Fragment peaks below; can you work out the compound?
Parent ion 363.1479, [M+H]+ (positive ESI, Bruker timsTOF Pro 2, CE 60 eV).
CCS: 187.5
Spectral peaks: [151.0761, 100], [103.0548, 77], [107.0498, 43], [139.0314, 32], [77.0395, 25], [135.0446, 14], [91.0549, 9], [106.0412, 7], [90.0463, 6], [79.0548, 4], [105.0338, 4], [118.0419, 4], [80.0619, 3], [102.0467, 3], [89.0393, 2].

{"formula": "C19H23ClN2O3", "smiles": "COc1ccc(CNC(=O)CNC(C)c2ccccc2Cl)cc1OC"}
